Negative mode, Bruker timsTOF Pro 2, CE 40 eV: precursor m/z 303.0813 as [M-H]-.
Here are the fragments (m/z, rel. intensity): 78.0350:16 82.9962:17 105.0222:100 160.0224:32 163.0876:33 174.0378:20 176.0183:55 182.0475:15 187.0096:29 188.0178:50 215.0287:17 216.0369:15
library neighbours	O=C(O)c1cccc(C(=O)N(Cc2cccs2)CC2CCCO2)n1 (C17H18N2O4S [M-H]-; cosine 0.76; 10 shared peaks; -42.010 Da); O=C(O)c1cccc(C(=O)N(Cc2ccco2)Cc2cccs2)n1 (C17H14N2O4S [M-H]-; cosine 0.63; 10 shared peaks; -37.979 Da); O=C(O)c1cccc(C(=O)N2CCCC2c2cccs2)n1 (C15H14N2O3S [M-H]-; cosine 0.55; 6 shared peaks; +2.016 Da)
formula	C15H16N2O3S
fragments	163.0876 C9H11N2O-, 105.0222 C6H3NO-, 82.9962 C4H3S-
smiles	CC(C)N(Cc1cccs1)C(=O)c1cccc(C(=O)O)n1
name	6-[(propan-2-yl)[(thiophen-2-yl)methyl]carbamoyl]pyridine-2-carboxylic acid
